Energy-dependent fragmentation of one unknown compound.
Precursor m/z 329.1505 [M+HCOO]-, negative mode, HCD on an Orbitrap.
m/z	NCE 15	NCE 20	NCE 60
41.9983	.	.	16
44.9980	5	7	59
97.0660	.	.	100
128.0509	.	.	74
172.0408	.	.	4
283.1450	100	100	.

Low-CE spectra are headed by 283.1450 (C17H19N2O2-); high-CE spectra are headed by 97.0660 (C6H9O-).
{"formula": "C17H20N2O2", "smiles": "O=C(NCC1(CO)CCCC1)c1ccnc2ccccc12"}
